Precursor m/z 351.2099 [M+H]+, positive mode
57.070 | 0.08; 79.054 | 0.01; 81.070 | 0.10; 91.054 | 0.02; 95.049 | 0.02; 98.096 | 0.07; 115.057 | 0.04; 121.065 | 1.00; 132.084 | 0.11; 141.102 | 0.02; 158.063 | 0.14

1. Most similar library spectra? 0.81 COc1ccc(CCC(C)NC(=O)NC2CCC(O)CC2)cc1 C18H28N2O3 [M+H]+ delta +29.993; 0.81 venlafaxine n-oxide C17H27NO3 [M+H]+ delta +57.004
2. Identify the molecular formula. C19H30N2O2S
3. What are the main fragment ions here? 158.063 C7H12NOS+, 132.084 C6H14NS+, 121.065 C8H9O+, 115.057 C6H11S+, 98.096 C6H12N+, 81.070 C6H9+, 57.070 C4H9+
4. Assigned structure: COc1ccc(CNC(=O)N2CCCCC2CSC(C)(C)C)cc1
5. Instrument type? Orbitrap ID-X
6. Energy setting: NCE 60
